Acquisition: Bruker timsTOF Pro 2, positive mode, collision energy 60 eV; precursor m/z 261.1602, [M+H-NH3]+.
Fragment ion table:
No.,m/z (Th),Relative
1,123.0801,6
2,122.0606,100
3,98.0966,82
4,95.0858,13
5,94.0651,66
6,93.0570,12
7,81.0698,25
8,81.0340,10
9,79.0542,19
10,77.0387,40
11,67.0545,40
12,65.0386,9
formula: C15H23N3O2
groups: amide
smiles: Cc1cc(C)c(C(=O)NC2(CC(N)=O)CCCCC2)[nH]1
name: N-[1-(carbamoylmethyl)cyclohexyl]-3,5-dimethyl-1H-pyrrole-2-carboxamide
